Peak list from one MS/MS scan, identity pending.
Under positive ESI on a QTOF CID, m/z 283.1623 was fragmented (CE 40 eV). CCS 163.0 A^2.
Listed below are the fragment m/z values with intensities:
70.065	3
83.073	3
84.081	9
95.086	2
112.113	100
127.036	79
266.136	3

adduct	[M+H]+
formula	C15H20F2N2O
smiles	CC(N)C1CCCN(C(=O)Cc2ccc(F)c(F)c2)C1
